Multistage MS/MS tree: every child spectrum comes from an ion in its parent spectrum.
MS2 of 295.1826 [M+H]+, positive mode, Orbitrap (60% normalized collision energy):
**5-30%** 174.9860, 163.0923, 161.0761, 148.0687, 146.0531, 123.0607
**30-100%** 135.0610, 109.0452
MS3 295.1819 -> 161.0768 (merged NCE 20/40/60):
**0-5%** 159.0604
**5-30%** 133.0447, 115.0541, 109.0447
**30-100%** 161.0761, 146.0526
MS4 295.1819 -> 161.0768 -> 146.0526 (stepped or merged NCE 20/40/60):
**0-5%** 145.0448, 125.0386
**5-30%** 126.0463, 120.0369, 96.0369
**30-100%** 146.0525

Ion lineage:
C16H24FN2O2+ -(C5H14N2O2)-> C11H10F+ -(CH3)-> C10H7F+
FORMULA: C16H23FN2O2
SMILES: COCC(C)NC(=O)N1CCC(Cc2ccc(F)cc2)C1
